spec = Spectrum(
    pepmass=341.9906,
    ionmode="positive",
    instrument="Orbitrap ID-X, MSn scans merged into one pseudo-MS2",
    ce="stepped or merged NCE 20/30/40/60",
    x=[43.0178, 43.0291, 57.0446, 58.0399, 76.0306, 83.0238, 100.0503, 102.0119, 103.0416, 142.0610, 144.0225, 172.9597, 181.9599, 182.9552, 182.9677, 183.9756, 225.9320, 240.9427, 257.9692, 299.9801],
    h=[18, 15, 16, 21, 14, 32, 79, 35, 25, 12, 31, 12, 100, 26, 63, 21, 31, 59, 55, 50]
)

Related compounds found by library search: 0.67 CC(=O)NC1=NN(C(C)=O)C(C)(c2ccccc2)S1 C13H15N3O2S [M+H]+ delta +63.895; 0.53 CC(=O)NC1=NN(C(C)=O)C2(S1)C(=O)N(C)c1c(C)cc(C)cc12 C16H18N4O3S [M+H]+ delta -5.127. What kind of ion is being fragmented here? [M+H]+. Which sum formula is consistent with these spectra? C12H12BrN3O2S. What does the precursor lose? C2H2O (ketene) to 299.9801. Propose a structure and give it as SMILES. CC(=O)NC1=NN(C(C)=O)C(c2ccc(Br)cc2)S1.
